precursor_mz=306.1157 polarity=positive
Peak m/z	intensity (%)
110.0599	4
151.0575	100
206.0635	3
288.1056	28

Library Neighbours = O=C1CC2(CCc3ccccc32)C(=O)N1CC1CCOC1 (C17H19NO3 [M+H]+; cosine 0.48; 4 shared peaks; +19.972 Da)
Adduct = [M+H]+
Candidate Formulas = C16H19NO3S (-0.5 ppm), C10H18F3NO6 (-0.7 ppm), C11H20ClN5OS (+2.3 ppm), C17H12FN5 (+2.5 ppm); 20 CHNOPSFCl formulas within 5 ppm
Formula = C16H19NO3S
Rdbe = 8
Smiles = O=C(NCC(O)c1ccoc1)C1(c2cccs2)CCCC1
Instrument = Orbitrap ID-X
Collision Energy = 20% (normalized)
